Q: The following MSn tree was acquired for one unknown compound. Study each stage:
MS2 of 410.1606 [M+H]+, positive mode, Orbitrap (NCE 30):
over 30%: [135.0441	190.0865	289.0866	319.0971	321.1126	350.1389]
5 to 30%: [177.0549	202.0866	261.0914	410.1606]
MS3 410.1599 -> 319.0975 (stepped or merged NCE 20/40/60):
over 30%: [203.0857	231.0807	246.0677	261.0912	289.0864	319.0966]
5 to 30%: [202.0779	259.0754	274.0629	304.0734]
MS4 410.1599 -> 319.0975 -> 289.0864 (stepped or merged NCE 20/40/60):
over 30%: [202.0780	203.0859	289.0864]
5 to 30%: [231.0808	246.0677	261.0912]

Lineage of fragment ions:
C23H24NO6+ -(C3H9NO2)-> C20H15O4+ -(CH2O)-> C19H13O3+
Molecular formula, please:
C23H23NO6
What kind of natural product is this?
Alkaloids; Tyrosine alkaloids
Compound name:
Acetylcorynoline
Structure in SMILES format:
CC(=O)OC1Cc2cc3c(cc2C2N(C)Cc4c(ccc5c4OCO5)C12C)OCO3
